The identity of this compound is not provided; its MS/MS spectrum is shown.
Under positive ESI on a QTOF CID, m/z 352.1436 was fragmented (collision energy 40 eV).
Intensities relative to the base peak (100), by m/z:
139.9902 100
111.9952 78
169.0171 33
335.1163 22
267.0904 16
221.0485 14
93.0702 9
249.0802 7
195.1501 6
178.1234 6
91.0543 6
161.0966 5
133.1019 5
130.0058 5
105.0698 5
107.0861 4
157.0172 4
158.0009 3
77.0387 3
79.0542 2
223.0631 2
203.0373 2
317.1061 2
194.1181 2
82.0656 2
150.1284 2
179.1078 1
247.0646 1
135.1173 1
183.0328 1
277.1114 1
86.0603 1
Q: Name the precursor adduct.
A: [M+H]+
Q: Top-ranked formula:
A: C17H22ClN3O3
Q: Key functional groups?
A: amide; pyridine; piperidine; aryl chloride
Q: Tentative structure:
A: NC(=O)C1CCOC1CC1CCN(C(=O)c2ccc(Cl)cn2)CC1
Q: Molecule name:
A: (2R,3R)-2-{[1-(5-chloropyridine-2-carbonyl)piperidin-4-yl]methyl}oxolane-3-carboxamide
